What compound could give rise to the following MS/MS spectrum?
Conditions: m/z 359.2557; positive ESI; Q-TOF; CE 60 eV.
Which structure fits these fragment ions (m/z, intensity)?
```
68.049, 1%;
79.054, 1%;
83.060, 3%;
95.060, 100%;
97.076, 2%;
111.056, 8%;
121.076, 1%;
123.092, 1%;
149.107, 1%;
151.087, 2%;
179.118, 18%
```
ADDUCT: [M+H]+
NEUTRAL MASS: 358.2481
PRECURSOR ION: C19H31N6O+
FRAGMENTS: 179.118 C10H15N2O+; 111.056 C5H7N2O+; 95.060 C5H7N2+
FORMULA: C19H30N6O
RDBE: 8
GROUPS: tertiary amine; piperazine; imidazole; pyrazole
SMILES: Cn1cc(CN2CCN(CC3CCCOC3c3nccn3C)CC2)cn1
